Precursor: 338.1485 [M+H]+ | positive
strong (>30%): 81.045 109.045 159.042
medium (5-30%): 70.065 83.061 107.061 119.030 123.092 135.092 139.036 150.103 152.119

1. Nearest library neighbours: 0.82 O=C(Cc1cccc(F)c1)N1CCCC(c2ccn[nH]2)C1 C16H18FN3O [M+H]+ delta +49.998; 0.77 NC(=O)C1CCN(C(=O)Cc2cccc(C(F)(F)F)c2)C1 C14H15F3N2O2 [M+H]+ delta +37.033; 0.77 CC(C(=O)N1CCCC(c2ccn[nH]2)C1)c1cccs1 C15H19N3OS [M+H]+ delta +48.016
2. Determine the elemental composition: C17H18F3N3O
3. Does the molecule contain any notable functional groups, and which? amide, benzene ring, piperidine, pyrazole, trifluoromethyl
4. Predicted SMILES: O=C(Cc1ccc(C(F)(F)F)cc1)N1CCCC(c2ccn[nH]2)C1
5. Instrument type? Bruker timsTOF Pro 2
6. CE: 60 eV
7. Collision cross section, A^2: 171.3
